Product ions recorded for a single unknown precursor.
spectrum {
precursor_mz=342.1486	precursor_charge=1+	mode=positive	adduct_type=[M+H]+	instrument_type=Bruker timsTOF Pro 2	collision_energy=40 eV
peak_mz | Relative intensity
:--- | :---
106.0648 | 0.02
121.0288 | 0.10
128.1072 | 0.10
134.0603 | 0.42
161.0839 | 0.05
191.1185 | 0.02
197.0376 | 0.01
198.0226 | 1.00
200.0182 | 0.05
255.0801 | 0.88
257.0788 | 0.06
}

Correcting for [M+H]+, the parent compound comes out at 342.1486 - 1.0073 = 341.1413 Da.
Formula: C15H23N3O4S, +1.2 ppm, RDBE 6 (one of 52 candidates at 10 ppm).
Diagnostic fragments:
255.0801 C11H15N2O3S+, loss of morpholine (C4H9NO)
198.0226 C8H8NO3S+, loss of C7H16N2O
161.0839 C10H11NO+, loss of C5H13N2O3S
128.1072 C7H14NO+, loss of C8H10N2O3S
These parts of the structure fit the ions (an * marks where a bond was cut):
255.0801 *CC(C)NC(=O)c1ccc(S(=O)(=O)NC)cc1
198.0226 *C(=O)c1ccc(S(=O)(=O)NC)cc1
161.0839 *CC(C)NC(=O)c1ccc(*)cc1
128.1072 *C(C)CN1CCOCC1
Record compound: 4-(methylsulfamoyl)-N-[1-(morpholin-4-yl)propan-2-yl]benzamide [C15H23N3O4S] CNS(=O)(=O)c1ccc(C(=O)NC(C)CN2CCOCC2)cc1
